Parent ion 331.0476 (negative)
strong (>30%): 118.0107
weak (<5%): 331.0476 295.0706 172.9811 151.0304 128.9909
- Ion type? [M-H]-
- Possible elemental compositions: C10H14F2O10 (-1.9 ppm), C14H12ClF3N2O2 (+2.8 ppm), C18H9FN4S (+5.1 ppm), C9H13ClN8O2S (-6.6 ppm); 101 CHNOPSFCl formulas within 10 ppm
- Formula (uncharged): C14H12ClF3N2O2
- What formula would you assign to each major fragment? 118.0107 C4H2F2NO-
- Translate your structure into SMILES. CC(C)(NC(=O)c1ccc(F)cc1Cl)c1cc(C(F)F)on1
- Name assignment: 2-chloro-N-{2-[5-(difluoromethyl)-1,2-oxazol-3-yl]propan-2-yl}-4-fluorobenzamide
- MS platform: Bruker timsTOF Pro 2
- Collision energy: 20 eV
- Collision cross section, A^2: 169.9
